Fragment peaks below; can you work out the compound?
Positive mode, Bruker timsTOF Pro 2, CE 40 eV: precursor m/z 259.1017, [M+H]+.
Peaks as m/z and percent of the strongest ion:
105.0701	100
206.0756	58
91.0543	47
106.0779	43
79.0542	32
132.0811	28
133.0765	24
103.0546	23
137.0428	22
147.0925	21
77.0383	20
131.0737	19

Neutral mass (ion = [M+H]+): 259.1017 - 1.0073 = 258.0944 Da.
formula_candidates=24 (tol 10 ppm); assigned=C13H14N4S; error=+2.0 ppm; rdbe=9
Fragment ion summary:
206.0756 C10H12N3S+, loss of C3H3N
106.0779 C8H10+, loss of C5H5N4S
105.0701 C8H9+, loss of C5H6N4S
103.0546 C8H7+, loss of C5H8N4S
91.0543 C7H7+, loss of C6H8N4S
For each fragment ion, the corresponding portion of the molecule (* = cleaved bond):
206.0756 *Sc1nncn1-c1cc(C)ccc1C
106.0779 *c1cc(C)ccc1C
105.0701 *c1cc(C)ccc1C
103.0546 *c1cc(C)ccc1C
The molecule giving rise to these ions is Cc1ccc(C)c(-n2cnnc2SCCC#N)c1 (C13H14N4S).
